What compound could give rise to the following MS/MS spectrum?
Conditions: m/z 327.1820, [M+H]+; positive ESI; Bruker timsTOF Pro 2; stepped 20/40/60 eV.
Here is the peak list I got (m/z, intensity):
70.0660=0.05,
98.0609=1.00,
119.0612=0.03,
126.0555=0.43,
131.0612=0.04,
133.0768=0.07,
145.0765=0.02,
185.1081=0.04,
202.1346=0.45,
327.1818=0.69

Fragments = 202.1346 C12H16N3+, 185.1081 C12H13N2+, 133.0768 C8H9N2+, 131.0612 C8H7N2+, 126.0555 C6H8NO2+, 98.0609 C5H8NO+, 70.0660 C4H8N+
Formula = C18H22N4O2
Rdbe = 10
Smiles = O=C1CCCN1CC(=O)N1CCCC(c2c[nH]c3ncccc23)C1
